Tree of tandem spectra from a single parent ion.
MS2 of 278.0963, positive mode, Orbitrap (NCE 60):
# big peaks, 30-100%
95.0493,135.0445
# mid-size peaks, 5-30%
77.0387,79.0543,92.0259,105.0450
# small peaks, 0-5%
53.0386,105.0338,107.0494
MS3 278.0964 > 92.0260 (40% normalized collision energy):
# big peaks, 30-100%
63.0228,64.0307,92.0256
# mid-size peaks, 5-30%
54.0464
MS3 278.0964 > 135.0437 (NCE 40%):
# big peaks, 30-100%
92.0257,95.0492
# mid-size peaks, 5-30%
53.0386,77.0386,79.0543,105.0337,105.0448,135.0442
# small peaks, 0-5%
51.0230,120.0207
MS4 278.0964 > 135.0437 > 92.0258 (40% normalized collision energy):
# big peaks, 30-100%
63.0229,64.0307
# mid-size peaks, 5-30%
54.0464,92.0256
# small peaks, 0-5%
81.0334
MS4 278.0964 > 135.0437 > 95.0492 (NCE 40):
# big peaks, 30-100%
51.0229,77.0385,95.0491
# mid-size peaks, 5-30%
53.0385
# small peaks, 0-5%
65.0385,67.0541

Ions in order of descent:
C13H16N3O2S+ -(C7H12N3OS)-> C6H4O+
C13H16N3O2S+ -(C5H9N3S)-> C8H7O2+ -(C2H3O)-> C6H4O+
C13H16N3O2S+ -(C5H9N3S)-> C8H7O2+ -(C2O)-> C6H7O+
Q: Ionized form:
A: [M+H]+
Q: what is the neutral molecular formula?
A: C13H15N3O2S
Q: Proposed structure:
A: CCCc1nnc(NC(=O)c2ccccc2OC)s1
